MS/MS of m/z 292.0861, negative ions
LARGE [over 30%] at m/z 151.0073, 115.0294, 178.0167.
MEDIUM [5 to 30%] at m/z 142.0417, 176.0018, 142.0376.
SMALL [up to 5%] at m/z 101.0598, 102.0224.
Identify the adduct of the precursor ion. [M-H]-
Empirical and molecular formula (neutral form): C14H16ClN3O2
Precursor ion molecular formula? C14H15ClN3O2-
Major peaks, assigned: 178.0167 C8H5ClN3-, 176.0018 C8H3ClN3-, 142.0417 C8H4N3-
Rings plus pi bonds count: 8
Substructures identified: ester, benzene ring, pyrimidine, aryl chloride
Enter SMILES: CCOC(=O)C(C)CNc1ncnc2cc(Cl)ccc12
Substance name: ethyl 3-[(7-chloroquinazolin-4-yl)amino]-2-methylpropanoate
Instrument: Bruker timsTOF Pro 2
Collision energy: 60 eV
